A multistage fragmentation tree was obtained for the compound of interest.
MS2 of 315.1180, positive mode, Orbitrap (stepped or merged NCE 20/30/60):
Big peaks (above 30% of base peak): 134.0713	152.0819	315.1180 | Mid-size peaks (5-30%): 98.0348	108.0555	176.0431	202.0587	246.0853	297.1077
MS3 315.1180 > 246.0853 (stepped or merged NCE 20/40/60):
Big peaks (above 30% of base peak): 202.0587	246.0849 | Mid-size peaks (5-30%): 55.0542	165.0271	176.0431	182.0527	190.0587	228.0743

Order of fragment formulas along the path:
C12H14F3N6O+ -(C2H3N3)-> C10H11F3N3O+
ADDUCT	[M+H]+
FORMULA	C12H13F3N6O
SMILES	FC(F)(F)c1ccnc(NCC2CCC(c3ncn[nH]3)O2)n1
